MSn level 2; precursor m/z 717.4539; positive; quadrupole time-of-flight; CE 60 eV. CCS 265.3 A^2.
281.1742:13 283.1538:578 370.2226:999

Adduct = [2M+Na]+
Formula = C18H29N5O2
Fragments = 283.1538 C14H20N4NaO+
Smiles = CN(C)C(=O)CC1(O)CCCN(Cc2nnc(C3CC3)n2C2CC2)C1
Name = 2-{1-[(4,5-dicyclopropyl-4H-1,2,4-triazol-3-yl)methyl]-3-hydroxypiperidin-3-yl}-N,N-dimethylacetamide
